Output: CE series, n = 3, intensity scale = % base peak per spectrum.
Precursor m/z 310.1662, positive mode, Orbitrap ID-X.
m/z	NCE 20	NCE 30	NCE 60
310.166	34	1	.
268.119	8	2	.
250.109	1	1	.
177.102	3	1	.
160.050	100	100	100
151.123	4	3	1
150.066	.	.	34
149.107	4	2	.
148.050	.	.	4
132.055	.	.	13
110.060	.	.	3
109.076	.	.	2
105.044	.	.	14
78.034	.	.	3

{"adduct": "[M+H]+", "formula": "C17H19N5O", "smiles": "Cc1[nH]nc2ncc(C(=O)N(Cc3ccccn3)C(C)C)cc12"}
